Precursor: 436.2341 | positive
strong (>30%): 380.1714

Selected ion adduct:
[M+H]+
Neutral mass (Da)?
435.2270
Suggest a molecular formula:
C24H29N5O3
Product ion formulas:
380.1714 C20H22N5O3+
Annotation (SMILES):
Cc1nn(C(C)(C)C)c2nc(C(C)C)cc(C(=O)Nc3ccc4c(c3)OCC(=O)N4C)c12
Instrument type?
Orbitrap ID-X
Energy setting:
NCE 30%
